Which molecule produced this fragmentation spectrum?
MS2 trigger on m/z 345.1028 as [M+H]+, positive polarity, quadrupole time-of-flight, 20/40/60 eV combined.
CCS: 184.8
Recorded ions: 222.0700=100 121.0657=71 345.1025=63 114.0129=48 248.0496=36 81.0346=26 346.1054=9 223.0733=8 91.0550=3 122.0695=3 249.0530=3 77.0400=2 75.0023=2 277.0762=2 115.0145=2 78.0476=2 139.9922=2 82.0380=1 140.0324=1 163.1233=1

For [M+H]+ the neutral molecule weighs 345.1028 - 1.0073 = 344.0955.
94 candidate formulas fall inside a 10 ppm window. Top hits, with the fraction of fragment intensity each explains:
C13H17FN4O4S +0.2 ppm, 97%
C14H21N2O4PS -1.3 ppm, 97%
C11H19F2N2O6P +1.9 ppm, 97%
C10H15F3N4O6 +3.4 ppm, 97%
C16H16N4O3S +3.5 ppm, 97%
Tie-break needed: C16H16N4O3S = C10H15F3N4O6 on fragment coverage. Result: C16H16N4O3S (+3.5 ppm, RDBE 11).
What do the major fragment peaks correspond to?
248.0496 C11H10N3O2S+, loss of C5H7NO
222.0700 C10H12N3OS+, loss of C6H5NO2
121.0657 C8H9O+, loss of C8H8N4O2S; methoxybenzyl
114.0129 C3H4N3S+, loss of C13H13NO3
91.0550 C7H7+, loss of C9H10N4O3S; benzyl/tropylium
81.0346 C5H5O+, loss of C11H12N4O2S
Substructure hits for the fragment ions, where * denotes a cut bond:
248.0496 *C(=O)Nc1nnc(Cc2ccc(OC)cc2)s1
222.0700 *Nc1nnc(Cc2ccc(OC)cc2)s1
121.0657 *Cc1ccc(OC)cc1
114.0129 *Cc1nnc(N*)s1
In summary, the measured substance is COc1ccc(Cc2nnc(NC(=O)NCc3ccco3)s2)cc1, of composition C16H16N4O3S.
